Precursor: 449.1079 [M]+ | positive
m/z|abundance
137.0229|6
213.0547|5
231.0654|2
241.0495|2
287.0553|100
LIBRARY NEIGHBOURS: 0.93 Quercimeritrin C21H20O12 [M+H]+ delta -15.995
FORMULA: C21H21O11+
CLASS: Flavonoids / Flavonoid glycosides
NP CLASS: Shikimates and Phenylpropanoids > Flavonoids
SMILES: OCC1OC(Oc2cc3c(O)cc(O)cc3[o+]c2-c2ccc(O)c(O)c2)C(O)C(O)C1O
INSTRUMENT: Orbitrap ID-X
COLLISION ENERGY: 60% (normalized)
